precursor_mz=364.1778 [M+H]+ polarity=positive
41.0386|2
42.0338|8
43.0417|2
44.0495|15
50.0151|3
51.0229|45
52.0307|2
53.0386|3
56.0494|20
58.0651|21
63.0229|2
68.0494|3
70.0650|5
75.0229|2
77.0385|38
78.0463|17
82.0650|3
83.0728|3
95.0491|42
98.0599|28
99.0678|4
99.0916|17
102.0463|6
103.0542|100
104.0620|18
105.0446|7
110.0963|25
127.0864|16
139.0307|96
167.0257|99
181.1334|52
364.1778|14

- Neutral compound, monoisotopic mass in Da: 363.1714
- Molecular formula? C19H26ClN3O2
- Assigned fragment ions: 181.1334 C10H17N2O+, 167.0257 C9H8ClO+, 139.0307 C8H8Cl+, 103.0542 C8H7+, 98.0599 C5H8NO+, 95.0491 C6H7O+, 77.0385 C6H5+, 51.0229 C4H3+
- What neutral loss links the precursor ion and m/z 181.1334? C9H10ClNO
- Signature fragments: 77.0385 = phenyl
- double_bond_equivalents: 8
- Propose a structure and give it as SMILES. Cc1cc(Cl)c(C(=O)NC2CCN(C3CCN(C)C3=O)CC2)cc1C
- MS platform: Orbitrap ID-X, MSn scans merged into one pseudo-MS2
- Energy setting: merged NCE 20/40/45/60
